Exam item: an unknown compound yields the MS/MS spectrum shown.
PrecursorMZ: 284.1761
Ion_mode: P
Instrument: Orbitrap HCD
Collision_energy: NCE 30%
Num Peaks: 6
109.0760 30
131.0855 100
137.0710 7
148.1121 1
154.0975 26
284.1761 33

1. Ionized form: [M+H]+
2. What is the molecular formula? C17H21N3O
3. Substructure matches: amide, benzene ring, pyrazole
4. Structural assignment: Cc1ccc2c(c1)CCC2NC(=O)Cc1c(C)n[nH]c1C
